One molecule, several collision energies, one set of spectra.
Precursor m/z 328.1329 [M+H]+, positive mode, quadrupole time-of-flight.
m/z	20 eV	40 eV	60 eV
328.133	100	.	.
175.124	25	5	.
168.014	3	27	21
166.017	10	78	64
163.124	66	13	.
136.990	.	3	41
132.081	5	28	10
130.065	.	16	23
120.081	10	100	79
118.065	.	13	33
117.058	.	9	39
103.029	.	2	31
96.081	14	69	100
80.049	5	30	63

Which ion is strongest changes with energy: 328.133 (C17H19ClN5+) at the low end, 96.081 (C6H10N+) at the high end.
1. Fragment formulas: 175.124 C11H15N2+; 166.017 C7H5ClN3+; 163.124 C10H15N2+; 136.990 C6H2ClN2+; 132.081 C9H10N+; 130.065 C9H8N+; 120.081 C8H10N+; 118.065 C8H8N+
2. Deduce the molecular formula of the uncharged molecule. C17H18ClN5
3. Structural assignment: CN1CCC(CNc2ncc(C#N)cc2Cl)C1c1cccnc1
